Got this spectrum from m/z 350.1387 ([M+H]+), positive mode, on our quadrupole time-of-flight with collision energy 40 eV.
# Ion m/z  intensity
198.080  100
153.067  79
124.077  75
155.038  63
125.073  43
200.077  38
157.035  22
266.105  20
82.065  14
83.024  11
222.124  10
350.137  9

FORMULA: C16H20ClN5O2
GROUPS: amide, aniline nitrogen, pyridine, piperazine, aryl chloride
NAME: 1-[4-(3-chloropyridin-4-yl)piperazin-1-yl]-4-(3-methyl-1,2,4-oxadiazol-5-yl)butan-1-one
SMILES: Cc1noc(CCCC(=O)N2CCN(c3ccncc3Cl)CC2)n1
